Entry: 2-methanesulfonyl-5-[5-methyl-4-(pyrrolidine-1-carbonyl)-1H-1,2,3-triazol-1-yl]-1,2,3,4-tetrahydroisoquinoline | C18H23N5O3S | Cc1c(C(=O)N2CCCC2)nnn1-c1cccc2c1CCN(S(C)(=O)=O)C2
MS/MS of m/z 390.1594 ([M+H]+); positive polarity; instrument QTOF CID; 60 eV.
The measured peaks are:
>30%: [213.103	211.087 [C13H11N2O+]	199.087	186.092	184.099	184.077	183.092 [C12H11N2+]	158.097	157.089	156.079	144.081	143.074]
Ion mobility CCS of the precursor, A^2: 191.9
